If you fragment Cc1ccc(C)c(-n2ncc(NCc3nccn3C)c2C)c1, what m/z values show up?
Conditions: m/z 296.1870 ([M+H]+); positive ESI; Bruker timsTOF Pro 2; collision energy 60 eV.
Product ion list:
83.061[10] <C4H7N2+>
95.061[100] <C5H7N2+>
105.070[2] <C8H9+>
117.058[4]
132.081[3]
144.081[5]
157.076[6]
159.091[2]
Ion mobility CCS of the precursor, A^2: 177.6
